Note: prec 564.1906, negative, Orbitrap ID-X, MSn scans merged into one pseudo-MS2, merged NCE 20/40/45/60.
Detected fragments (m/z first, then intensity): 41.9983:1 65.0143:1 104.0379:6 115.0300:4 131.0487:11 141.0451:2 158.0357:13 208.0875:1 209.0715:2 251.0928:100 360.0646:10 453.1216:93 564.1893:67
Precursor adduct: [M-H]-. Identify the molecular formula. C31H28ClN7O2. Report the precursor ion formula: C31H27ClN7O2-. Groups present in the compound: amide, tertiary amine, aniline nitrogen, benzene ring, indole, pyrimidine, aryl chloride. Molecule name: THZ2. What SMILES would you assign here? CN(C)CC=CC(=O)Nc1cccc(C(=O)Nc2cccc(Nc3ncc(Cl)c(-c4c[nH]c5ccccc45)n3)c2)c1.
